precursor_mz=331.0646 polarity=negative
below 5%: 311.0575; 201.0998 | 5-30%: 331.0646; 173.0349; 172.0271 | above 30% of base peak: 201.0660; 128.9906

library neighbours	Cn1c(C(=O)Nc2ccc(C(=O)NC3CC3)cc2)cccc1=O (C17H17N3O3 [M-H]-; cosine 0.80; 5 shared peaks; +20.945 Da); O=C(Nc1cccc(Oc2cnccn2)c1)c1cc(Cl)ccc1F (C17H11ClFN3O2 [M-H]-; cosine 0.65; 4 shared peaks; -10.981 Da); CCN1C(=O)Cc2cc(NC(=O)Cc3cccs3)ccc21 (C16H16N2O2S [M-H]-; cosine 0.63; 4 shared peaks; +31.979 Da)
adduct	[M-H]-
candidate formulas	C17H14ClFN2O2 (-2.7 ppm), C10H10F6N4O2 (+3.3 ppm), C10H8N10O4 (-3.4 ppm); 47 CHNOPSFCl formulas within 5 ppm
formula	C17H14ClFN2O2
fragments	201.0660 C11H9N2O2-, 173.0349 C9H5N2O2-, 128.9906 C6H3ClF-
groups	amide, lactam, benzene ring, aryl fluoride, aryl chloride
smiles	CCN1C(=O)Cc2cc(NC(=O)c3c(F)cccc3Cl)ccc21
instrument	Orbitrap ID-X
collision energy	merged NCE 15/20/60
